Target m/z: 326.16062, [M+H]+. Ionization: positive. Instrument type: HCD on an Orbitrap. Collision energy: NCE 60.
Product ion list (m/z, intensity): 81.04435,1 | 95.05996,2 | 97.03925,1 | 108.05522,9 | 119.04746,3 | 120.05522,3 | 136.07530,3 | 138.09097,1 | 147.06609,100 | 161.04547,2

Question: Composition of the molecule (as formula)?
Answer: C17H19N5O2
Question: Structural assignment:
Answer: COc1ccc(NC(=O)CCNc2cnc3cnccn23)c(C)c1
Question: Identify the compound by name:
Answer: 3-({IMIDAZO[1,2-A]PYRAZIN-3-YL}AMINO)-N-(4-METHOXY-2-METHYLPHENYL)PROPANAMIDE
